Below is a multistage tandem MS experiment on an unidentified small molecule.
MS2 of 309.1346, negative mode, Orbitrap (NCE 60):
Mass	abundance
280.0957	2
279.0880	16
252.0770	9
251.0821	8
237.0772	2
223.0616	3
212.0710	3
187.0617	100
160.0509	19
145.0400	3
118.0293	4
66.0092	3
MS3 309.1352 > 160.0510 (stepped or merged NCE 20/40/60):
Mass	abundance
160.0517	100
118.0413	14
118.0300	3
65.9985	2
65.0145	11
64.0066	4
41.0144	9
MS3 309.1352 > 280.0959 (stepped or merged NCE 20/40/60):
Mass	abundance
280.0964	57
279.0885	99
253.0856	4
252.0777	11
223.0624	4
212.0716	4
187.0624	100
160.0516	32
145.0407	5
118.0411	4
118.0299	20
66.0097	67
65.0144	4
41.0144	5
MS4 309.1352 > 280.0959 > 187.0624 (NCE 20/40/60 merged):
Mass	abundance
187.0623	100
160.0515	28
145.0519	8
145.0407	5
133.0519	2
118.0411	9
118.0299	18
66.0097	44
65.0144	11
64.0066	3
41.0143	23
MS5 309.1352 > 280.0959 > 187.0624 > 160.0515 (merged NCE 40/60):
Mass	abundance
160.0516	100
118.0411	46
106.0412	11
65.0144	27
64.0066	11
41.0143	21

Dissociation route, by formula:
C17H17N4O2- -(C9H11NO)-> C8H6N3O-
C17H17N4O2- -(C2H5)-> C15H12N4O2- -(C6H5O)-> C9H7N4O- -(CHN)-> C8H6N3O-
How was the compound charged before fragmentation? [M-H]-. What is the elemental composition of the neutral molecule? C17H18N4O2. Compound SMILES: C1CCC2=C(C1=O)C(c1ccc(OCC)cc1)n1ncnc1N2.
